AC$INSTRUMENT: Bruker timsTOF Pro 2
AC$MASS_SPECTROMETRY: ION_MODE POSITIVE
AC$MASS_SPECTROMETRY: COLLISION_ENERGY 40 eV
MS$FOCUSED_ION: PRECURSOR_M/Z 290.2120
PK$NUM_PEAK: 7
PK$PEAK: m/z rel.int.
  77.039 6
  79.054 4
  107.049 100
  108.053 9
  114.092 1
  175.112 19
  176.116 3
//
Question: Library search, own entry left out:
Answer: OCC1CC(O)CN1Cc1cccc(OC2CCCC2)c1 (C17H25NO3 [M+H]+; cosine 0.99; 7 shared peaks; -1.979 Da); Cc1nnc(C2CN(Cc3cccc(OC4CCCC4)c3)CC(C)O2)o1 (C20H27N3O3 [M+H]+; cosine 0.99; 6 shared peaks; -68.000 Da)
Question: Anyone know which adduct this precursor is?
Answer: [M+H]+
Question: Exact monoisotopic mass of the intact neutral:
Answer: 289.2042
Question: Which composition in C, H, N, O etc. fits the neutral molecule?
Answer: C18H27NO2
Question: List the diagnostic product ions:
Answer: 77.039 = phenyl
Question: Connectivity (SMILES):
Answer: CC1(CO)CCCN1Cc1cccc(OC2CCCC2)c1
